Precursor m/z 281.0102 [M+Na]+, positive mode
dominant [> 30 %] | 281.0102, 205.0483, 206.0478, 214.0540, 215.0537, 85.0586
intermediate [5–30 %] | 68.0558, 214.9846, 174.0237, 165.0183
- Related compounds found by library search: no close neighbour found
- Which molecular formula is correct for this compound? C11H6N4O2S
- Annotated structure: c1ccoc1-c1nnc2sc(-c3ccco3)nn12
- What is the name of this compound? 3,6-bis(2-furanyl)-[1,2,4]triazolo[3,4-b][1,3,4]thiadiazole
- Instrument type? Orbitrap ID-X, MSn scans merged into one pseudo-MS2
- CE: NCE 15/20/40/60 merged
